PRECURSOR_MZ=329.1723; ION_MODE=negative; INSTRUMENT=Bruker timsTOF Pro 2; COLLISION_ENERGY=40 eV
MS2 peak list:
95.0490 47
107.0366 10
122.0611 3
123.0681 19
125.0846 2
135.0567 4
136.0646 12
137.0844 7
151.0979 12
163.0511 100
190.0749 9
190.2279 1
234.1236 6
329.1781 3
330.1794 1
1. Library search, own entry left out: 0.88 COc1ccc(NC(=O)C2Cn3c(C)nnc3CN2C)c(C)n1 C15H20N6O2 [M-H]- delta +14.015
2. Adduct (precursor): [M-H]-
3. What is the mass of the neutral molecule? 330.1804
4. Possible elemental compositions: C16H22N6O2 (-2.6 ppm), C11H25F3N6S (-5.4 ppm), C21H27FS (-6.6 ppm), C11H22N8O4 (+9.6 ppm); 34 CHNOPSFCl formulas within 10 ppm
5. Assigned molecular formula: C16H22N6O2
6. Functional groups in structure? amide, methoxy, tertiary amine, pyridine
7. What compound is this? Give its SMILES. CCc1nc(OC)ccc1NC(=O)C1Cn2c(C)nnc2CN1C
